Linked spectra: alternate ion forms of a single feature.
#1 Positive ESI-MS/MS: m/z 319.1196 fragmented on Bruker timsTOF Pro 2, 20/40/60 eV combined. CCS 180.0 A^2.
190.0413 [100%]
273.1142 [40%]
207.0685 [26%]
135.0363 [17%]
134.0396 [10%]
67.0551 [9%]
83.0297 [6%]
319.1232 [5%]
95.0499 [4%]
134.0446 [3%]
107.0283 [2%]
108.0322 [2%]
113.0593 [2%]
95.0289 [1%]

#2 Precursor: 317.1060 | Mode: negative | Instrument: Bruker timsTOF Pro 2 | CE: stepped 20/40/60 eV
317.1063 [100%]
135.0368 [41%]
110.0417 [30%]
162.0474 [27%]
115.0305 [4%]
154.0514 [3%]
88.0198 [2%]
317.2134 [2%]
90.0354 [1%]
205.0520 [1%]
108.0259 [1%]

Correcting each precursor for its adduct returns 318.1123 from 319.1196 as [M+H]+; 318.1133 from 317.1060 as [M-H]-.
{"formula": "C15H15FN4O3", "fragments": "from the [M-H]- precursor, 162.0474 C8H5FN3-; 154.0514 C7H8NO3-", "smiles": "O=C(NC1CCC(C(=O)O)C1)c1cnn(-c2ccc(F)cc2)n1"}
